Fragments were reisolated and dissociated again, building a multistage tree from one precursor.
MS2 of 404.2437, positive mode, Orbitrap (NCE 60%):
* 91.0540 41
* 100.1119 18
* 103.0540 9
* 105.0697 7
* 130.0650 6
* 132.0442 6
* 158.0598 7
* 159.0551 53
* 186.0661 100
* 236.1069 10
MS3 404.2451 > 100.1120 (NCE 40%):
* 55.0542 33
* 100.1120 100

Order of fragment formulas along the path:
C24H30N5O+ -(C18H16N4O)-> C6H14N+
Q: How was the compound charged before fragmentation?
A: [M+H]+
Q: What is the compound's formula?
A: C24H29N5O
Q: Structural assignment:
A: c1ccc(C(CNC(=O)c2ccccc2Cn2cncn2)N2CCC(C)CC2)cc1
